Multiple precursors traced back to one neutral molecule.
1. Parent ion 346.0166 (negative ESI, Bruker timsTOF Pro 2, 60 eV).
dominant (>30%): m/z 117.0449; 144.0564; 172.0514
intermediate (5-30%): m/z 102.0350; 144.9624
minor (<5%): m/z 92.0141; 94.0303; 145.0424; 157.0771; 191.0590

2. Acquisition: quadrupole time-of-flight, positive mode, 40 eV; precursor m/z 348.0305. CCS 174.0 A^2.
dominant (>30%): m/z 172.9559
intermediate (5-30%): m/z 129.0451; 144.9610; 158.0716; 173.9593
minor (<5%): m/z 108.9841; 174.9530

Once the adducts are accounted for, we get 347.0239 from 346.0166 as [M-H]-; 347.0232 from 348.0305 as [M+H]+.
1. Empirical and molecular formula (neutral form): C16H11Cl2N3O2
2. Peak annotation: from the [M-H]- precursor, 172.0514 C9H6N3O-, 144.9624 C6H3Cl2-, 144.0564 C8H6N3-
3. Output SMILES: Nc1nc(COC(=O)c2c(Cl)cccc2Cl)nc2ccccc12
